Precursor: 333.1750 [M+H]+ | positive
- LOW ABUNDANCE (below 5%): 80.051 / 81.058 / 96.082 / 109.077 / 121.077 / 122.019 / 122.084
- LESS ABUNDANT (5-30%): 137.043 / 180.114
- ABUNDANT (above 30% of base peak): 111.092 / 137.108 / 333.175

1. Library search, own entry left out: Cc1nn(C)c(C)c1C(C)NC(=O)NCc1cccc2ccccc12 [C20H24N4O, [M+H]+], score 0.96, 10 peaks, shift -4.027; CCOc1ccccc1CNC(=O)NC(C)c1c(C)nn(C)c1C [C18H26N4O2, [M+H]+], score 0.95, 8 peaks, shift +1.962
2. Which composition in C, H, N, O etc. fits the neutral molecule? C17H24N4OS
3. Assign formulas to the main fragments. 180.114 C9H14N3O+, 137.108 C8H13N2+, 111.092 C6H11N2+
4. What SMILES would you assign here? CSc1ccc(CNC(=O)NC(C)c2c(C)nn(C)c2C)cc1
5. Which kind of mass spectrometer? Bruker timsTOF Pro 2
6. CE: 20/40/60 eV combined
7. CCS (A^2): 172.4
